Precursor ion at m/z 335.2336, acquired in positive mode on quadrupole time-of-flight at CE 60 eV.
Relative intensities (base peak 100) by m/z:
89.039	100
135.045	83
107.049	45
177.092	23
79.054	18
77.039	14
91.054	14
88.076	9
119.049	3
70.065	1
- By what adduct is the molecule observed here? [M+H]+
- Based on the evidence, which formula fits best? C19H30N2O3
- Determine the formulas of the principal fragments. 135.045 C8H7O2+; 107.049 C7H7O+; 89.039 C7H5+
- Diagnostic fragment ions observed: 91.054 = benzyl/tropylium, 77.039 = phenyl
- Double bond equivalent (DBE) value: 6
- Which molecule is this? N-[2-methyl-2-(morpholin-4-yl)propyl]-4-[(propan-2-yloxy)methyl]benzamide
- Structure, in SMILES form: C1COCCN1C(C)(C)CNC(=O)c1ccc(COC(C)C)cc1
